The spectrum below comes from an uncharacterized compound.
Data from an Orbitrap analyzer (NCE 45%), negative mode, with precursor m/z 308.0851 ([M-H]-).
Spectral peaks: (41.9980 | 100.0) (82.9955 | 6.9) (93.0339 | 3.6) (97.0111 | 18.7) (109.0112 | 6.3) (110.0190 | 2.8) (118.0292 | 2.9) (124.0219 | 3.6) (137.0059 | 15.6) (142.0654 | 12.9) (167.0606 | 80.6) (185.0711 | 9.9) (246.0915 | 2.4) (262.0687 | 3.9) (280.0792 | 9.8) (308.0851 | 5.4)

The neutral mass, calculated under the [M-H]- assumption, is 308.0851 + 1.0073 = 309.0924 Da.
Got 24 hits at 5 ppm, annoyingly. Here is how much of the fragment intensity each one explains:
C14H13F2N3O3 -0.4 ppm, 75%
C9H14ClF2N7O +2.4 ppm, 75%
C17H12FN3O2 +3.3 ppm, 75%
C10H20N3O4PS +3.8 ppm, 90%
C17H15N3OS -3.9 ppm, 100%
C17H15N3OS accounts for the largest share of fragment intensity and is selected (-3.9 ppm, RDBE 12).
Working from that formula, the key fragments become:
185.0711 C11H9N2O-, loss of C6H5NS
167.0606 C11H7N2-, loss of C6H7NOS
142.0654 C10H8N-, loss of C7H6N2OS
109.0112 C6H5S-, loss of C11H9N3O
97.0111 C5H5S-, loss of C12H9N3O
82.9955 C4H3S-, loss of C13H11N3O
41.9980 CNO-, loss of C16H14N2S; cyanate
Substructure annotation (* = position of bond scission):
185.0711 *NC(=O)c1ccc(-n2cccc2)cc1
142.0654 *c1ccc(-n2cccc2)cc1
97.0111 *c1sccc1C
82.9955 *c1ccsc1*
Here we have N'-[(3-methyl-2-thienyl)methylene]-4-(1H-pyrrol-1-yl)benzohydrazide, C17H15N3OS, whose SMILES is Cc1ccsc1C=NNC(=O)c1ccc(-n2cccc2)cc1.
